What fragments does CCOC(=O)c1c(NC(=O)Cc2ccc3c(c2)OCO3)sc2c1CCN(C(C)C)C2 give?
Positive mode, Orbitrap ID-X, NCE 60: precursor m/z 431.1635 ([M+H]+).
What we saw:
72.081 = 100 "C4H10N+"; 135.044 = 9 "C8H7O2+"; 152.016 = 8 "C7H6NOS+"; 166.032 = 3 "C8H8NOS+"; 170.027 = 38 "C7H8NO2S+"; 198.058 = 18 "C9H12NO2S+"
